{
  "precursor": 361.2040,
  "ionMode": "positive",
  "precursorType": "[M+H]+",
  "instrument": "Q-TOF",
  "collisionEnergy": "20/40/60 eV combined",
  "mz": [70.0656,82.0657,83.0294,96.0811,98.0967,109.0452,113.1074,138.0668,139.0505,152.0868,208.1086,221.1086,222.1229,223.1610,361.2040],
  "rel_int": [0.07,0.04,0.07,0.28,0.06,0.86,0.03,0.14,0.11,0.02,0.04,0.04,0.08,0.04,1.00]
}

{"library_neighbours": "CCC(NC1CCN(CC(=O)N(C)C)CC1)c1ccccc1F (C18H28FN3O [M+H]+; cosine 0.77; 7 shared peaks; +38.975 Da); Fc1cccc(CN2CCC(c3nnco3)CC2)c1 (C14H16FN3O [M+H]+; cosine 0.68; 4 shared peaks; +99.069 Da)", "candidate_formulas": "C19H25FN4O2 (+1.6 ppm), C16H29FN4O2S (-7.8 ppm), C9H29ClN10OS (+8.9 ppm); 52 CHNOPSFCl formulas within 10 ppm", "formula": "C19H25FN4O2", "fragments": "222.1229 C11H16N3O2+, 221.1086 C12H14FN2O+, 139.0505 C6H7N2O2+, 109.0452 C7H6F+, 98.0967 C6H12N+, 96.0811 C6H10N+, 82.0657 C5H8N+, 70.0656 C4H8N+", "groups": "amide; methoxy; tertiary amine; benzene ring; piperidine; pyrazole; aryl fluoride", "smiles": "n1c(C)c(C(=O)NC2CCN(Cc3ccc(F)cc3)CC2)c(OC)n1C", "name": "N-{1-[(4-fluorophenyl)methyl]piperidin-4-yl}-5-methoxy-1,3-dimethyl-1H-pyrazole-4-carboxamide"}
